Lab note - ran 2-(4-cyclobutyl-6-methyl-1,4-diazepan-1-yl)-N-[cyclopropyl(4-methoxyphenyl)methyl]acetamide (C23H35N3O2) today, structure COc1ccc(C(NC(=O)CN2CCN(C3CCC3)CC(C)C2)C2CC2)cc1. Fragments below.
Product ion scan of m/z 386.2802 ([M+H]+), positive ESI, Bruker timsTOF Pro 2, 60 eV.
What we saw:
strong (>30%): 91.054 121.065 129.070 131.050 146.073 161.097
medium (5-30%): 103.054 105.070 107.049 116.062 119.049 128.062 130.078 133.065 145.065
